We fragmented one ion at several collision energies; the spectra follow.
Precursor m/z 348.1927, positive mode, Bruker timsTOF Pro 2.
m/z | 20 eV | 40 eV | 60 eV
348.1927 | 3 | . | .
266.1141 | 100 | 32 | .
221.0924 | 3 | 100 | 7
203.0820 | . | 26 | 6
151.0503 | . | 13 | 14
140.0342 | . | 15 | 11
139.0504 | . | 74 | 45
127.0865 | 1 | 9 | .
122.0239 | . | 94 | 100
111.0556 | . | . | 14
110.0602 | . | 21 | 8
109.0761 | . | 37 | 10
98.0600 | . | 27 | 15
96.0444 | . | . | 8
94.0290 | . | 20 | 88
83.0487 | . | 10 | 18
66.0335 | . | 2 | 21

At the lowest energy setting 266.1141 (C12H16N3O4+) is the base peak; at the highest, 122.0239 (C6H4NO2+) is.
adduct	[M+H]+
formula	C18H25N3O4
smiles	NC(=O)C1(O)CCN(C(=O)c2ccnc(OC3CCCCC3)c2)CC1
